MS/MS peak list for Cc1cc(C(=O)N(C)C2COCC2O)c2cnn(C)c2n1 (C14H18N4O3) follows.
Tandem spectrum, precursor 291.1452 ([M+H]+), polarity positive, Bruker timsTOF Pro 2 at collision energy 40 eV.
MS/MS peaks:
146.0718 999
148.0872 857
147.0793 764
105.0450 683
174.0667 630
205.1083 477
291.1455 451
174.1031 278
176.0822 153
119.0604 144
164.0819 128
162.1014 125
